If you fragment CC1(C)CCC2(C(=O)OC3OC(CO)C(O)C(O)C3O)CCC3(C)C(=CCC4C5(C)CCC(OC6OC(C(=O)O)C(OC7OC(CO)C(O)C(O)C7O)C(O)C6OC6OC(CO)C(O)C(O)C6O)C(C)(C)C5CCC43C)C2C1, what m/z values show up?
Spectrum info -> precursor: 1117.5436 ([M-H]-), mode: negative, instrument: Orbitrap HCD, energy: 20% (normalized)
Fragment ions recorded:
89.0242 92 = C3H5O3-
119.0348 75 = C4H7O4-
179.0555 100 = C6H11O6-
